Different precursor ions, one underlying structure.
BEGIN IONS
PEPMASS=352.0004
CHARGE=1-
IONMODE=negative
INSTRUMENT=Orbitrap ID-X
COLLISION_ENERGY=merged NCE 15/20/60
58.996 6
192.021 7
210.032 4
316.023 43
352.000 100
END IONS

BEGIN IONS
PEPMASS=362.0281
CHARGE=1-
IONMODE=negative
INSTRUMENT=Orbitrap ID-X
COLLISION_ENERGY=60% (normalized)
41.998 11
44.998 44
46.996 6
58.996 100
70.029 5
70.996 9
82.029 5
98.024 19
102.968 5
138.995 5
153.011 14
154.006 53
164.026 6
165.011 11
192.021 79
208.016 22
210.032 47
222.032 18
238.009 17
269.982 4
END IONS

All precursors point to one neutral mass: 317.0310 from 352.0004 as [M+Cl]-, 317.0299 from 362.0281 as [M+HCOO]-.
What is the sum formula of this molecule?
C13H16ClNO2S2
Formula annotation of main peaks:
from the [M+Cl]- precursor, 316.023 C13H15ClNO2S2-, 210.032 C10H9ClNO2-, 58.996 C2H3S-
Proposed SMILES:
O=C(NCC1(O)CSCCSC1)c1cccc(Cl)c1
